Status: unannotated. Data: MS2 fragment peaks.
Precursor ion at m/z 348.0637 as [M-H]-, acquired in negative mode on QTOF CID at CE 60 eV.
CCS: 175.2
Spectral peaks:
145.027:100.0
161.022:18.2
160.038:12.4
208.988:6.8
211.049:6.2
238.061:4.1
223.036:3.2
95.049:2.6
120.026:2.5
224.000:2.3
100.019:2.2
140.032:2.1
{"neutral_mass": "349.0708", "precursor_ion": "C13H13F3N3O3S-", "formula": "C13H14F3N3O3S", "groups": "alcohol; aniline nitrogen; sulfonamide; benzene ring; pyrazole; trifluoromethyl", "smiles": "OCCn1nc(NS(=O)(=O)c2ccc(C(F)(F)F)cc2)cc1C", "name": "N-[1-(2-hydroxyethyl)-5-methyl-1H-pyrazol-3-yl]-4-(trifluoromethyl)benzene-1-sulfonamide"}
